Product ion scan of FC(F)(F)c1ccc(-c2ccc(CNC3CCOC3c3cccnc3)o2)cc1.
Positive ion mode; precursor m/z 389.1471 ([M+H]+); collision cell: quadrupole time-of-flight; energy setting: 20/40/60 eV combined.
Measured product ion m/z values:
<5% | 150.0921,173.0218,108.0455,93.0583,148.0764,220.0586,206.0549,192.0647,193.0468
5-30% | 369.1422,177.0517,110.0610,128.0632
>30% | 389.1480,225.0532
CCS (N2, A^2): 182.0
